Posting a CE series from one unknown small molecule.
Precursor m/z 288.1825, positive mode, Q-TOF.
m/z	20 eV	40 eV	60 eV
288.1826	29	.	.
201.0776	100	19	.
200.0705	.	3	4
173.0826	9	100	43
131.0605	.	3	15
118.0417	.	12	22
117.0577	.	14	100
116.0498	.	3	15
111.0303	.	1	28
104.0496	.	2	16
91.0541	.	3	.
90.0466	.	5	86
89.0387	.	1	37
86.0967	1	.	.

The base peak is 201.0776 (C10H9N4O+) when the collision energy is low and 117.0577 (C8H7N+) when it is high.
{"adduct": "[M+H]+", "fragments": "201.0776 C10H9N4O+, 173.0826 C9H9N4+, 117.0577 C8H7N+, 116.0498 C8H6N+, 111.0303 C3H3N4O+, 104.0496 C7H6N+, 90.0466 C7H6+, 89.0387 C7H5+", "formula": "C15H21N5O", "smiles": "CCN(Cc1ccc(C(=O)Nc2nnc[nH]2)cc1)C(C)C", "name": "4-{[ethyl(propan-2-yl)amino]methyl}-N-(4H-1,2,4-triazol-3-yl)benzamide"}
